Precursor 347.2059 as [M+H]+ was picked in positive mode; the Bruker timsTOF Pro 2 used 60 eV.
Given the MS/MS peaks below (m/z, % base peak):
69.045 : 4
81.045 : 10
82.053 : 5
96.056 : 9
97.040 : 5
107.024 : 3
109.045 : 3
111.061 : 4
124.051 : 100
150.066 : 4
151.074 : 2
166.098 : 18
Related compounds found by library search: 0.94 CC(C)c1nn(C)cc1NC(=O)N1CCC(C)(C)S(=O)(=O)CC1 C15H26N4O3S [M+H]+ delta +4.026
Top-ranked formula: C16H25F3N4O
Which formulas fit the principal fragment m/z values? 166.098 C8H12N3O+; 124.051 C5H6N3O+; 97.040 C4H5N2O+; 96.056 C4H6N3+; 82.053 C4H6N2+
What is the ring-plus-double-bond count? 5
Propose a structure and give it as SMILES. CC(C)c1nn(C)cc1NC(=O)N(C)C1CCCCC1C(F)(F)F
